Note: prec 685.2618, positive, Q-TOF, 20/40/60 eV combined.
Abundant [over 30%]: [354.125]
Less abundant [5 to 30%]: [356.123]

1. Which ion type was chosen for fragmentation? [2M+Na]+
2. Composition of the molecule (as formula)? C17H21N3O2S
